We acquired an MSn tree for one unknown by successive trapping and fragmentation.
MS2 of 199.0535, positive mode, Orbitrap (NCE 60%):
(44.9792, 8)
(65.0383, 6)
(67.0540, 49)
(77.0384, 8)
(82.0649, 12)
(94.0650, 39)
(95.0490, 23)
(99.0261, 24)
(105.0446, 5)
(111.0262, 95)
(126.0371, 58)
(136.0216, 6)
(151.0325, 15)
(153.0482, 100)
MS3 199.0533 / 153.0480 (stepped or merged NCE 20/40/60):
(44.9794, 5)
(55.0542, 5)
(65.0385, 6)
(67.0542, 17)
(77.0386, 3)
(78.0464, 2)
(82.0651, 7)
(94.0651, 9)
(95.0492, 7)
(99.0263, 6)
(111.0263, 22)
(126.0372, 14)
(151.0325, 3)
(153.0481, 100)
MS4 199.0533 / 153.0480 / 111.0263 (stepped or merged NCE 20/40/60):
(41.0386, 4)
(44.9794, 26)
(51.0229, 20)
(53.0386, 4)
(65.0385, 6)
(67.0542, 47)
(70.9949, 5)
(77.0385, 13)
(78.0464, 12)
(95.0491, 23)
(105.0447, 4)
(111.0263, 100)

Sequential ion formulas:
C8H11N2O2S+, minus CH2O2 gives C7H9N2S+, minus CH2N2 gives C6H7S+
ADDUCT	[M+H]+
FORMULA	C8H10N2O2S
SMILES	Nc1nc2c(s1)CCCC2C(=O)O
